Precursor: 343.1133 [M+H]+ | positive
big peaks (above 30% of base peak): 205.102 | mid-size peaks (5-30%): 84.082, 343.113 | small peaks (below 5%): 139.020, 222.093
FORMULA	C15H19FN2O4S
FRAGMENTS	222.093 C12H13FNO2+; 139.020 C7H4FO2+; 84.082 C5H10N+
SMILES	O=C(c1cc(F)ccc1O)N1CCCC(N2CCCS2(=O)=O)C1
NAME	2-[1-(5-fluoro-2-hydroxybenzoyl)piperidin-3-yl]-1lambda6,2-thiazolidine-1,1-dione
INSTRUMENT	Bruker timsTOF Pro 2
COLLISION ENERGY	20 eV
CCS	170.8
